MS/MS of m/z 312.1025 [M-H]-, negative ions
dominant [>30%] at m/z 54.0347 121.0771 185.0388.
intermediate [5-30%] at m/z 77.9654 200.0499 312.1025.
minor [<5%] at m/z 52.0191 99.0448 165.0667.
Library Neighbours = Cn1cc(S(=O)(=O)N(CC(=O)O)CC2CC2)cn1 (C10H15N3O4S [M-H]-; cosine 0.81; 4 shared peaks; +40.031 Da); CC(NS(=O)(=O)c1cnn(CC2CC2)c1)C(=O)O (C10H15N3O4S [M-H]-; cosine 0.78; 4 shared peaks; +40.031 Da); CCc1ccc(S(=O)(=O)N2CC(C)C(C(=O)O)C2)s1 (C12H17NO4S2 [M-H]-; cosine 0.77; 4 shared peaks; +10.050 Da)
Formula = C13H19N3O4S
Groups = carboxylic acid; sulfonamide; pyrrolidine; pyrazole
Smiles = Cn1nc(C2CC2)cc1S(=O)(=O)N1CCCC1(C)C(=O)O
Instrument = Orbitrap ID-X, MSn scans merged into one pseudo-MS2
Collision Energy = stepped or merged NCE 20/30/40/60
